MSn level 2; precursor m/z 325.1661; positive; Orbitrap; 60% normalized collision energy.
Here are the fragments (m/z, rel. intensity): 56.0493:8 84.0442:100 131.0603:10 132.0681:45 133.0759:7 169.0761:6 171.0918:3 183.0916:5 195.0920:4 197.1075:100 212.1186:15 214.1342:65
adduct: [M+H]+
formula: C18H20N4O2
smiles: O=C1CCC(C(=O)N2CCC(c3ccc4cccnc4n3)CC2)N1
